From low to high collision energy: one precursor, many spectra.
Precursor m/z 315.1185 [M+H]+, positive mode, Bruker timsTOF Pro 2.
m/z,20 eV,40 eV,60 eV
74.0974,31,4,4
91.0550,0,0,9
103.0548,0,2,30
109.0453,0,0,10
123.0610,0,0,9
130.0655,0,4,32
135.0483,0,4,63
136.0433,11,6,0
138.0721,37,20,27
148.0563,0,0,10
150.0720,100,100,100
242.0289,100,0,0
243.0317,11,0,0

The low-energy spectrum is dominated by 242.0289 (C10H9FNO3S+), the high-energy spectrum by 150.0720 (C9H9FN+).
Question: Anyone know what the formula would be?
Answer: C14H19FN2O3S
Question: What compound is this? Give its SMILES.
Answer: CCN(CC)S(=O)(=O)CC(=O)N1CCc2cccc(F)c21
Question: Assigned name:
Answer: N,N-diethyl-2-(7-fluoro-2,3-dihydro-1H-indol-1-yl)-2-oxoethane-1-sulfonamide
